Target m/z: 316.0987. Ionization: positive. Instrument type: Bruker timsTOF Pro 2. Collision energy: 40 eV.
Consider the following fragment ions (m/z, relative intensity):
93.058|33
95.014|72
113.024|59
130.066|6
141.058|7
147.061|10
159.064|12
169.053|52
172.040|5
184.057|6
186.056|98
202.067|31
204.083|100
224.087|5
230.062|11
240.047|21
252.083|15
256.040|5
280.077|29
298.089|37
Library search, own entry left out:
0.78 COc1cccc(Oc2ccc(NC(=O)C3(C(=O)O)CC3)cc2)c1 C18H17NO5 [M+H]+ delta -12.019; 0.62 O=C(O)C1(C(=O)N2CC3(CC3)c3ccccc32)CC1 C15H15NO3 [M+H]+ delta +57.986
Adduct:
[M+H]+
Formula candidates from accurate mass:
C11H20Cl2FN3O2 (-0.8 ppm), C12H18ClN5OS (-2.0 ppm), C17H14FNO4 (+2.3 ppm), C11H19ClFNO6 (+9.3 ppm); 53 CHNOPSFCl formulas within 10 ppm
Which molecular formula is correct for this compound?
C17H14FNO4
Give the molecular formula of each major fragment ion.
298.089 C17H13FNO3+, 280.077 C17H11FNO2+, 252.083 C16H11FNO+, 240.047 C14H7FNO2+, 230.062 C13H9FNO2+, 204.083 C12H11FNO+, 202.067 C12H9FNO+, 184.057 C12H7FN+
What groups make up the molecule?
carboxylic acid; amide; benzene ring; aryl fluoride
Connectivity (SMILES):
O=C(O)C1(C(=O)Nc2ccc(Oc3cccc(F)c3)cc2)CC1
Assigned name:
1-{[4-(3-fluorophenoxy)phenyl]carbamoyl}cyclopropane-1-carboxylic acid
